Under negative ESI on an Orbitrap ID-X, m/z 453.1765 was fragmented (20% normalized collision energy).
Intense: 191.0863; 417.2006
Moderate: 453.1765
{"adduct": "[M+Cl]-", "formula": "C18H34N4O3S2", "smiles": "C1CCC(CNS(C)(=O)=O)N(C(=O)NCC2(N3CCSCC3)CCCC2)C1"}
